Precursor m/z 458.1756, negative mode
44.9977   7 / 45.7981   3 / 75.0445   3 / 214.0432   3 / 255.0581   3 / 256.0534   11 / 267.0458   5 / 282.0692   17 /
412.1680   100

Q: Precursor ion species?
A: [M+HCOO]-
Q: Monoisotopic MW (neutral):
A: 413.1773
Q: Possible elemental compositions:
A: C22H27N3O3S (+0.2 ppm), C18H30ClF2NO5 (-1.6 ppm), C13H27N5O10 (+3.9 ppm); 58 CHNOPSFCl formulas within 5 ppm
Q: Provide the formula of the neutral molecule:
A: C22H27N3O3S
Q: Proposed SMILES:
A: COCCOC1CCC(Nc2cc(=O)n(C)c3ccc(-c4cncs4)cc23)CC1
Q: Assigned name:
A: CD38 inhibitor 1
Q: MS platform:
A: Orbitrap ID-X
Q: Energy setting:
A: merged NCE 15/20/60
